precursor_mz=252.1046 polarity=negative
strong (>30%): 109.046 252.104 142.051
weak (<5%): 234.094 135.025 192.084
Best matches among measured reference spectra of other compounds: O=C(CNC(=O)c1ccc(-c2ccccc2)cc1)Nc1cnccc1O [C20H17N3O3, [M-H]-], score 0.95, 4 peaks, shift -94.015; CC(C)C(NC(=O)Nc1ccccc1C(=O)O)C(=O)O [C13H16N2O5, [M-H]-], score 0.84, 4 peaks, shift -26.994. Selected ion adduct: [M-H]-. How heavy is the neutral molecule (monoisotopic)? 253.1114. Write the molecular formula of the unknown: C13H16FNO3. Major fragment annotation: 142.051 C6H8NO3-, 109.046 C7H6F-. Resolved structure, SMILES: OCC1(NC(=O)Cc2cccc(F)c2)CCOC1. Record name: 2-(3-fluorophenyl)-N-[3-(hydroxymethyl)oxolan-3-yl]acetamide. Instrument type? Bruker timsTOF Pro 2. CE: 20 eV. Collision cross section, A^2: 157.8.
